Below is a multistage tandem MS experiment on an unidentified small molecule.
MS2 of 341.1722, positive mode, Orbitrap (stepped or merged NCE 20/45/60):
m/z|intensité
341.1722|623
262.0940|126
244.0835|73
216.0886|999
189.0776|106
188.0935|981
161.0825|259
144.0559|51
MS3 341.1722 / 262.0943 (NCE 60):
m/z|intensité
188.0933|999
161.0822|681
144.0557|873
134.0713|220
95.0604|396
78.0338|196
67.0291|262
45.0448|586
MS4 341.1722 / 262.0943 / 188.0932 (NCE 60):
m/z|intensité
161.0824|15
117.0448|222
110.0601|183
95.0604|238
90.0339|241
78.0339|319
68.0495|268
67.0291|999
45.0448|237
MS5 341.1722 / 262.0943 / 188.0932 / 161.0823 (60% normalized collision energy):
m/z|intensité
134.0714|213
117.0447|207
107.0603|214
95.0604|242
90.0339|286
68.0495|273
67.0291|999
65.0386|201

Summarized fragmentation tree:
C17H21N6O2+, minus C3H11O2 gives C14H10N6+, minus C5N gives C9H10N5+, minus CHN gives C8H9N4+
What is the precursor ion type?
[M+H]+
Elemental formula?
C17H20N6O2
Which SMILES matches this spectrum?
Cc1cc(Nc2cc(N)ncn2)c(=O)n2c1C(=O)NC21CCCCC1
So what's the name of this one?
Tomivosertib
